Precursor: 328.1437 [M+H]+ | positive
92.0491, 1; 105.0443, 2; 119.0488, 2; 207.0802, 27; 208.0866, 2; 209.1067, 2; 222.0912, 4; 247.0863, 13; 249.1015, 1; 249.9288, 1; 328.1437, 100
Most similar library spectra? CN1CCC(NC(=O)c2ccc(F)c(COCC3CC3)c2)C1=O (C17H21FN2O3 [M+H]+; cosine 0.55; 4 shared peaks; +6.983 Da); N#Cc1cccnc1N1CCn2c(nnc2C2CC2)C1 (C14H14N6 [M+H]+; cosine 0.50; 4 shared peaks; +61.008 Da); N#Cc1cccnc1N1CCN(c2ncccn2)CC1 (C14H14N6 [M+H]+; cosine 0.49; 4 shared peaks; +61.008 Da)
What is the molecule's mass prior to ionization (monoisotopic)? 327.1372
Predicted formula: C21H17N3O
DBE: 15
SMILES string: c1ccc(C2=NN3C(C2)c2ccccc2OC3c2cccnc2)cc1
Which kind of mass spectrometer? Orbitrap ID-X
Which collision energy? 20% (normalized)
